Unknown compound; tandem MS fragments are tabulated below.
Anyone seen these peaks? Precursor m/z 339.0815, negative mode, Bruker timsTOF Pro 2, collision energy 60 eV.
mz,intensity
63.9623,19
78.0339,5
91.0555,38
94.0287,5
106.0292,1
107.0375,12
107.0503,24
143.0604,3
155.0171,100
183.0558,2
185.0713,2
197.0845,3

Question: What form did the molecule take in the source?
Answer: [M-H]-
Question: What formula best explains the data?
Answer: C18H16N2O3S
Question: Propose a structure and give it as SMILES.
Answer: Cc1cccc(S(=O)(=O)Nc2ccc(Oc3ccncc3)cc2)c1
